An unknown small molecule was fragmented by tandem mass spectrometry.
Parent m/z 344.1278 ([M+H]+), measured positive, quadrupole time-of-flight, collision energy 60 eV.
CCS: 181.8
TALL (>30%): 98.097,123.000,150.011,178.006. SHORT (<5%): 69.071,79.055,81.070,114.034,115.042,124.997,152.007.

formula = C17H18ClN5O
smiles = O=C(c1[nH]c2ccccc2c1Cl)N1CCC(Cn2cncn2)CC1
